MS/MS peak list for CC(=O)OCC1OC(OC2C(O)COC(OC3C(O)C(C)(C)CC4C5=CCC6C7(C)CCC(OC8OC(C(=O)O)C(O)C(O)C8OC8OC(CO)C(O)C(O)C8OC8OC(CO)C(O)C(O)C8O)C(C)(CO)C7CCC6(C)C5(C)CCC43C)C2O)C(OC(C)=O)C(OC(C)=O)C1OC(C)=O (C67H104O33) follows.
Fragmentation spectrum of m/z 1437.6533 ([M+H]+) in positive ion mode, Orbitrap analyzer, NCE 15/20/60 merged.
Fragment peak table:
strong (>30%): 109.0283 169.0491 271.0814 331.1024
medium (5-30%): 81.0337 97.0285 127.0390 163.0597 211.0598 421.3466 439.3578 457.3675
weak (<5%): 321.0808 339.0941 615.3901 633.3954
